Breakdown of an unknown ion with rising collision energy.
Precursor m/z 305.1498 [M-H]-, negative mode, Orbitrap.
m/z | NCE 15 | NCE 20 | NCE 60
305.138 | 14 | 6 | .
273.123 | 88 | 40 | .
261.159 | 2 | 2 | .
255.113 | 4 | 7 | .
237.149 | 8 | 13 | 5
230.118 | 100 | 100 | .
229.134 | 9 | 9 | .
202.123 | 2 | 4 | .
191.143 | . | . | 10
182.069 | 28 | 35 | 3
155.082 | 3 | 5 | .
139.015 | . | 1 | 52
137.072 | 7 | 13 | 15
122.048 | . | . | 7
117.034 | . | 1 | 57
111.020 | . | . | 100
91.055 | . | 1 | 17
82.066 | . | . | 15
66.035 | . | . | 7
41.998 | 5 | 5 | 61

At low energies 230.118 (C14H16NO2-) dominates the spectrum; 111.020 (C4H3N2O2-) does so at high energies.
Fragment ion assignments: 273.123 C15H17N2O3-, 230.118 C14H16NO2-, 182.069 C8H10N2O3-, 139.015 C5H3N2O3-, 137.072 C7H9N2O-, 117.034 C8H5O-, 111.020 C4H3N2O2-, 91.055 C7H7-. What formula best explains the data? C16H22N2O4. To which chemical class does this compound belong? Organic acids and derivatives > Carboxylic acids and derivatives > Amino acids, peptides, and analogues. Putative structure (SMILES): COC1(CC(C)C)NC(=O)C(O)(Cc2ccccc2)NC1=O. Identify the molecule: Diatretol. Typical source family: Tricholomataceae.
